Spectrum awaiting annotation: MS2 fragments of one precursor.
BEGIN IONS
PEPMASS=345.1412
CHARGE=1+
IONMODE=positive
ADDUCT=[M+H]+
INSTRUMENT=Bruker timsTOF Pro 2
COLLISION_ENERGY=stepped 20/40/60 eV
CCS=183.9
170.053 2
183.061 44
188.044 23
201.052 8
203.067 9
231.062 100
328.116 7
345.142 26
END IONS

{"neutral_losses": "H3N (ammonia) to 328.116", "formula": "C19H18F2N2O2", "groups": "amide, benzene ring, pyrrolidine, aryl fluoride", "smiles": "Cc1cc(F)ccc1-c1ccc(C(=O)N2CCC(C(N)=O)C2)cc1F"}
